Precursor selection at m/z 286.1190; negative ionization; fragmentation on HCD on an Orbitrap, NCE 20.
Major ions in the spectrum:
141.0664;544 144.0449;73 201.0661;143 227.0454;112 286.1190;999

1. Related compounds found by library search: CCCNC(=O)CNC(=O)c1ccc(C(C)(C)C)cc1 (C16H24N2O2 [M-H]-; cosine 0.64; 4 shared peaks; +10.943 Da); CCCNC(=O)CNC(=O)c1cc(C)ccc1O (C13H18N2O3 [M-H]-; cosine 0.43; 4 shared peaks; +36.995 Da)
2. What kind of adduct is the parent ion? [M-H]-
3. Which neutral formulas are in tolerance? C15H17N3O3 (-2.5 ppm), C7H19ClFN7O2 (-3.5 ppm), C8H17N9OS (-4.9 ppm); 12 CHNOPSFCl formulas within 5 ppm
4. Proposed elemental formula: C15H17N3O3
5. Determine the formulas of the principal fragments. 227.0454 C12H7N2O3-, 201.0661 C11H9N2O2-, 141.0664 C6H9N2O2-
6. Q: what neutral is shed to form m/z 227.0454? C3H9N
7. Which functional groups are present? amide; pyridine; furan
8. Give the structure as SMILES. CC(C)NC(=O)CNC(=O)c1ccnc(-c2ccco2)c1
